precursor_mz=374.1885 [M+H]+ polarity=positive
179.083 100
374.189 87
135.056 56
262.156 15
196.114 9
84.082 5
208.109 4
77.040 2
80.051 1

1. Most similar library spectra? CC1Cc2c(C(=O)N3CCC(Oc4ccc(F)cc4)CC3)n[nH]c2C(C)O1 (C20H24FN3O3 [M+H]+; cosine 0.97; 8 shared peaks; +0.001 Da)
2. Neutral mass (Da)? 373.1802
3. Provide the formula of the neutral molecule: C20H24FN3O3
4. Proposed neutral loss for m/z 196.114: C9H10N2O2
5. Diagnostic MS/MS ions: 84.082 = tetrahydropyridinium (piperidine type)
6. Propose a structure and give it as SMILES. CC1Cc2c(C(=O)N3CCC(Oc4ccccc4F)CC3)n[nH]c2C(C)O1
7. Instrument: Bruker timsTOF Pro 2
8. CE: stepped 20/40/60 eV
9. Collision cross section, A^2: 192.1
